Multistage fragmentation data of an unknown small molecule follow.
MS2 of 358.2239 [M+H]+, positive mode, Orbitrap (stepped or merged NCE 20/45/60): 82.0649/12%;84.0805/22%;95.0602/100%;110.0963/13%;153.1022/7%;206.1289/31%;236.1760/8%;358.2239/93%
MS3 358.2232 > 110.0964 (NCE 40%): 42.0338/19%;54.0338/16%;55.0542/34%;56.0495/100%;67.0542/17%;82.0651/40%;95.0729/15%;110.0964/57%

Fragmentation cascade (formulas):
C19H28N5O2+ -(C12H16N4O2)-> C7H12N+
Formula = C19H27N5O2
Smiles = C(C)(C(=O)N1CCC(COc2ccc(C(C)(C)C)nn2)C1)n1cccn1
